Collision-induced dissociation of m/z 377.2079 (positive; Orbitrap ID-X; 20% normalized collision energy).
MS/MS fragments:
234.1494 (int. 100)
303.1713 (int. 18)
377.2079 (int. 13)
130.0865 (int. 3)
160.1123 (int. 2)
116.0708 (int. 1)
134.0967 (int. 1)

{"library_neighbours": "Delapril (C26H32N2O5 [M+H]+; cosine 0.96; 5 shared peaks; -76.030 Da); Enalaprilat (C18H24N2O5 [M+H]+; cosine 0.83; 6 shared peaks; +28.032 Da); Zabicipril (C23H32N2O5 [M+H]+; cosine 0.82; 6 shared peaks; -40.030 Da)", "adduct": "[M+H]+", "candidate_formulas": "C23H27F3O (-2.1 ppm), C20H28N2O5 (+2.1 ppm), C19H33ClO5 (-2.7 ppm), C18H25FN6O2 (-4.5 ppm); 31 CHNOPSFCl formulas within 5 ppm", "formula": "C20H28N2O5", "fragments": "303.1713 C17H23N2O3+, 234.1494 C14H20NO2+", "smiles": "CCOC(=O)C(CCc1ccccc1)NC(C)C(=O)N1CCCC1C(=O)O", "name": "enalapril"}
